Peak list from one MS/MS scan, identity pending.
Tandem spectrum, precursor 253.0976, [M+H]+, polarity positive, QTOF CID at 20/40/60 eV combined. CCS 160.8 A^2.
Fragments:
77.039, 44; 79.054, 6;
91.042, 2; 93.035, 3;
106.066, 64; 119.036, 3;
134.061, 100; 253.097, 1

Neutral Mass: 252.0899
Precursor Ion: C15H13N2O2+
Fragments: 134.061 C8H8NO+, 119.036 C7H5NO+, 106.066 C7H8N+, 79.054 C6H7+, 77.039 C6H5+
Diagnostic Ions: 77.039 = phenyl
Formula: C15H12N2O2
Rdbe: 11
Groups: nitrile, carbamate, benzene ring
Smiles: CN(C(=O)Oc1ccc(C#N)cc1)c1ccccc1
